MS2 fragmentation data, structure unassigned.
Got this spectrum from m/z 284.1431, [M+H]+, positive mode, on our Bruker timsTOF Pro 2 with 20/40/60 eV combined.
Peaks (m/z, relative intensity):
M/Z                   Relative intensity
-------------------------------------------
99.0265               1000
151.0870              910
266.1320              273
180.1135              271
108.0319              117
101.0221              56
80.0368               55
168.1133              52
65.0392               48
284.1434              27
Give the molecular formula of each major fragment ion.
266.1320 C13H20N3OS+; 180.1135 C9H14N3O+; 151.0870 C8H11N2O+; 108.0319 C5H4N2O+; 99.0265 C5H7S+
What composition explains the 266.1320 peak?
C13H20N3OS+
Write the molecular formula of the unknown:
C13H21N3O2S
Best-matching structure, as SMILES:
CC(C)Cc1cc(C(=O)NCC2(O)CCSC2)[nH]n1
Name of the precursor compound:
N-[(3-hydroxythiolan-3-yl)methyl]-3-(2-methylpropyl)-1H-pyrazole-5-carboxamide
